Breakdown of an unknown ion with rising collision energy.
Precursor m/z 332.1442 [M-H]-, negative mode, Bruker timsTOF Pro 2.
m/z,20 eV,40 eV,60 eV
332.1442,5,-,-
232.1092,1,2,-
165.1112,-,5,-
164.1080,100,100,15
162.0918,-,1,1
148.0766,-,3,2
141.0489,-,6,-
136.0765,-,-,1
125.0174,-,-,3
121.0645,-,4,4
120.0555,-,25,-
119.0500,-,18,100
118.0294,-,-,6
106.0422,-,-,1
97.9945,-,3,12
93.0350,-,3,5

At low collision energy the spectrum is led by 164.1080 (C10H14NO-); at high energy, 119.0500 (C8H7O-) takes over.
{"fragments": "164.1080 C10H14NO-; 119.0500 C8H7O-; 97.9945 C3H2N2S-", "formula": "C17H23N3O2S", "smiles": "CCN(C(=O)Nc1ncc(C(C)C)s1)C(C)c1cccc(O)c1"}
